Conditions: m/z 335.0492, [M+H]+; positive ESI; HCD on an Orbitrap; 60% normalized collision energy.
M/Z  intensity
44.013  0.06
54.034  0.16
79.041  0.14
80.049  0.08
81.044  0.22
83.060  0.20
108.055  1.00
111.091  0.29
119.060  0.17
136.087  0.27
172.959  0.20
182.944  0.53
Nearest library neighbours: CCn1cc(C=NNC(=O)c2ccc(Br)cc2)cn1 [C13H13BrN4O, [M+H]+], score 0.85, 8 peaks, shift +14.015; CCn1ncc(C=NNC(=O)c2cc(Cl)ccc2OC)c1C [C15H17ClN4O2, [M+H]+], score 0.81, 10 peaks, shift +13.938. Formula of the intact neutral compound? C14H15BrN4O. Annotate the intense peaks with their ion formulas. 182.944 C7H4BrO+, 136.087 C7H10N3+, 119.060 C7H7N2+, 111.091 C6H11N2+, 108.055 C5H6N3+, 83.060 C4H7N2+, 81.044 C4H5N2+, 79.041 C5H5N+. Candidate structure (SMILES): CCn1ncc(C=NNC(=O)c2cccc(Br)c2)c1C.
